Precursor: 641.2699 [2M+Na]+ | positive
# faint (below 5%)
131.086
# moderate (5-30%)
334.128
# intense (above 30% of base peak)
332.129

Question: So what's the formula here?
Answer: C16H23NO3S
Question: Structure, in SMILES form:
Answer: C1(c2ccccc2C)CC(C)N(C(=O)CCS(C)(=O)=O)C1
Question: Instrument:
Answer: Bruker timsTOF Pro 2
Question: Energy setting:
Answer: 40 eV
Question: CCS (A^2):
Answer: 250.6
